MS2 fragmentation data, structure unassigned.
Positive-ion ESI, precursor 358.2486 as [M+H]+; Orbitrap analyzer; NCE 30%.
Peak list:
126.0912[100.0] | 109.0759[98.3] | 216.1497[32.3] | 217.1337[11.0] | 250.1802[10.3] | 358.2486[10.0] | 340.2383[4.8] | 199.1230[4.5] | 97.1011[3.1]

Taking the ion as [M+H]+, the neutral mass is 358.2486 - 1.0073 = 357.2413 Da.
Even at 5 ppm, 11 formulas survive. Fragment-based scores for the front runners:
C21H31N3O2 -0.9 ppm, 100%
C16H32ClN7 +1.5 ppm, 43%
C14H28FN9O +3.5 ppm, 76%
C18H32FN3O3 -4.0 ppm, 80%
Note: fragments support C21H31N3O2 best. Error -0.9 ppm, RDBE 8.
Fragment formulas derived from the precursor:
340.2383 C21H30N3O+, loss of water (H2O)
250.1802 C15H24NO2+, loss of C6H8N2
217.1337 C13H17N2O+, loss of C8H15NO
216.1497 C13H18N3+, loss of C8H14O2
199.1230 C13H15N2+, loss of C8H17NO2
126.0912 C7H12NO+, loss of C14H20N2O
109.0759 C6H9N2+, loss of C15H23NO2
Pieces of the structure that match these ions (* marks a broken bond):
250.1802 *C(=O)C1CCC(NC(=O)CC2CCCCC2)CC1
217.1337 *C1CCC(C(=O)NCc2ccccn2)CC1
109.0759 *NCc1ccccn1
Result: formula C21H31N3O2, SMILES O=C(CC1CCCCC1)NC1CCC(C(=O)NCc2ccccn2)CC1
